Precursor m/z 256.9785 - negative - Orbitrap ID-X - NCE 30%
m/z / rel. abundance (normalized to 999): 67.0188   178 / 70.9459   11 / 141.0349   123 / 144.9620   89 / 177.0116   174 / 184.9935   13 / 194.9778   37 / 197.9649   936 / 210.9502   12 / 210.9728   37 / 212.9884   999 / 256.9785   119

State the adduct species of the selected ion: [M-H]-. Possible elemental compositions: C12H3ClF4 (-0.6 ppm), C7H9ClFO5P (-0.9 ppm), C11H8Cl2O3 (+2.8 ppm); 18 CHNOPSFCl formulas within 5 ppm. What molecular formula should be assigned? C11H8Cl2O3. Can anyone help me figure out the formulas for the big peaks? 212.9884 C10H7Cl2O-; 197.9649 C9H4Cl2O-; 177.0116 C10H6ClO-; 141.0349 C10H5O-; 67.0188 C4H3O-. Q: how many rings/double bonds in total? 7. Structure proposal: O=C(O)C1CC1C(=O)c1ccc(Cl)c(Cl)c1.
